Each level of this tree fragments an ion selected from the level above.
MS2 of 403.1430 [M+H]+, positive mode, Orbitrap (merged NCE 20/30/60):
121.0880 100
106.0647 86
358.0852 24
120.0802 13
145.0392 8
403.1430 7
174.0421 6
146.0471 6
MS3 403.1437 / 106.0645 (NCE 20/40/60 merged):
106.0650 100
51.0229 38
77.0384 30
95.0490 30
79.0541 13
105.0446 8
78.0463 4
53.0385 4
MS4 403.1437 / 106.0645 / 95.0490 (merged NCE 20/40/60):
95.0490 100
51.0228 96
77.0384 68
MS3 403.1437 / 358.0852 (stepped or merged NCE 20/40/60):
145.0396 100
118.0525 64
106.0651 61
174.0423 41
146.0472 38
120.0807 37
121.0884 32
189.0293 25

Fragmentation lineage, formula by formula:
C19H23N4O4S+, minus C12H15N3O4S gives C7H8N+
C19H23N4O4S+, minus C2H7N gives C17H16N3O4S+
1. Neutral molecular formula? C19H22N4O4S
2. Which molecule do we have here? 5-{4-[ETHYL(PHENYL)SULFAMOYL]-5-METHYLFURAN-2-YL}-N,N-DIMETHYL-1H-PYRAZOLE-4-CARBOXAMIDE
3. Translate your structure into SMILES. CCN(c1ccccc1)S(=O)(=O)c1cc(-c2[nH]ncc2C(=O)N(C)C)oc1C
